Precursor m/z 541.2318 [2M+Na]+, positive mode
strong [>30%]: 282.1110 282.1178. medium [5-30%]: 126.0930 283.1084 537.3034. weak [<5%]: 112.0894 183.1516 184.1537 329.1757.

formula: C15H17NO3
precursor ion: C30H34N2NaO6+
smiles: COCCN1C(=O)CC2(CCc3ccccc32)C1=O
instrument: Bruker timsTOF Pro 2
collision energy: 40 eV
ccs: 222.8
